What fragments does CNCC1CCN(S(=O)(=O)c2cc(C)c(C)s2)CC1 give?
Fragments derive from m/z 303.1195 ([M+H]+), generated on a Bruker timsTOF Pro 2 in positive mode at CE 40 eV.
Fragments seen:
# INTENSE [above 30% of base peak]
111.0272,127.0221,174.9892
# MODERATE [5-30%]
67.0547,98.0969,99.0270,176.9844,272.0779
